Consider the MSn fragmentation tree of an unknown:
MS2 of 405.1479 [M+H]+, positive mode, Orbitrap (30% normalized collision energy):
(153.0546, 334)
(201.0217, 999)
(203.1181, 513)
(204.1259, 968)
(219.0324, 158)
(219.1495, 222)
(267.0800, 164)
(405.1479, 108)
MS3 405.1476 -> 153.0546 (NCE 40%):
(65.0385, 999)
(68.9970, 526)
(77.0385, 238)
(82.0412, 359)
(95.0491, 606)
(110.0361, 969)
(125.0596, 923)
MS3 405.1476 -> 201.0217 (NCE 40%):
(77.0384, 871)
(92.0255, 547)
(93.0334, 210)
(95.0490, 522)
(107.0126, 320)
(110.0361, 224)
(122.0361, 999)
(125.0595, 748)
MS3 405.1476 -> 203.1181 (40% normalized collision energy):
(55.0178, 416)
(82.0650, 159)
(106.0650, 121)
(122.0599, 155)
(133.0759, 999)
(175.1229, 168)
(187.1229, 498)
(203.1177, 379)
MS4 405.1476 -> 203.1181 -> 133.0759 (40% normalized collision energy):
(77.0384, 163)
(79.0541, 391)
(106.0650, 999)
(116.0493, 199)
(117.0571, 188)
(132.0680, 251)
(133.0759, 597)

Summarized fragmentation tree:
C20H25N2O5S+ -(C12H16N2O)-> C8H9O4S+
C20H25N2O5S+ -(C8H10O4S)-> C12H15N2O+ -(C4H6O)-> C8H9N2+
formula: C20H24N2O5S
smiles: COc1ccc(S(=O)(=O)Nc2ccc(C)c(N3CCCCC3=O)c2)c(OC)c1
